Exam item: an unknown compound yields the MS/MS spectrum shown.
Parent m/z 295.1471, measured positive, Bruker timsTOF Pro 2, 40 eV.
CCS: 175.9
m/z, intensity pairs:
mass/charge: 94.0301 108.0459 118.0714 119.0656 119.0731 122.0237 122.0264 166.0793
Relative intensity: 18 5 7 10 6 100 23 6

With [M+H]+ as the ion type, we get M = 295.1471 - 1.0073 = 294.1398.
Accurate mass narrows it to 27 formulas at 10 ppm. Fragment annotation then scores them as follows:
C15H22N2O2S -1.3 ppm, 93%
C8H22N8S2 -3.6 ppm, 80%
C15H19FN2O3 +6.3 ppm, 91%
Fragment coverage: C15H22N2O2S equals C15H19FN2O3. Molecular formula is C15H22N2O2S (-1.3 ppm, RDBE 6).
Assigned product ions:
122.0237 C6H4NO2+, loss of C9H19NS
119.0731 C8H9N+, loss of C7H14NO2S
108.0459 C6H6NO+, loss of C9H17NOS
94.0301 C5H4NO+, loss of C10H19NOS
Spectrum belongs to 4-[6-(tert-butoxy)pyridine-3-carbonyl]-1,4-thiazepane (C15H22N2O2S); structure given as S1CCCN(C(=O)c2ccc(OC(C)(C)C)nc2)CC1.
